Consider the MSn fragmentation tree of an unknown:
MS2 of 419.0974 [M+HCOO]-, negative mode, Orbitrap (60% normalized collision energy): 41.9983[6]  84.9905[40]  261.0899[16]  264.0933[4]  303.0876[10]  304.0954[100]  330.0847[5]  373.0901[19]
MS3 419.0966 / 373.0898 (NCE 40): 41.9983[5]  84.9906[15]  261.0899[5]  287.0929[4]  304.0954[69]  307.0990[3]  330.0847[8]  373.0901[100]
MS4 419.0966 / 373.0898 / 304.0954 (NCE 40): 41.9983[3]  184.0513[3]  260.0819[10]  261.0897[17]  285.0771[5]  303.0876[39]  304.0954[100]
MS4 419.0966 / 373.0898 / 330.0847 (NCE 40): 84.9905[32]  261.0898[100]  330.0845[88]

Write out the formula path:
C19H14F3N4O4-, minus CH2O2 gives C18H12F3N4O2-, minus CF3 gives C17H12N4O2-
C19H14F3N4O4-, minus CH2O2 gives C18H12F3N4O2-, minus CHNO gives C17H11F3N3O-
formula: C18H13F3N4O2
class: Diazines / Pyrimidines and pyrimidine derivatives
smiles: NC(=O)c1cccc(-c2cc(Nc3ccc(OC(F)(F)F)cc3)ncn2)c1
name: GNF-2
